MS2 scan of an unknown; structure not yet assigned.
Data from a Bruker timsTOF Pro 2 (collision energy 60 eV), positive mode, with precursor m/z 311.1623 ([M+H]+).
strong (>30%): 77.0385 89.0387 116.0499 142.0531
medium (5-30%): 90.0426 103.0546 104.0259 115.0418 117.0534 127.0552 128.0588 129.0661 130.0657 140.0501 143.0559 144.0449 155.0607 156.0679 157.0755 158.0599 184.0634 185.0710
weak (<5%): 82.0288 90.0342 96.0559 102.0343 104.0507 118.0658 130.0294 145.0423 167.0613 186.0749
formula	C16H18N6O
smiles	Cc1cc(C(=O)N(C)Cc2ncnn2C)nn1-c1ccccc1
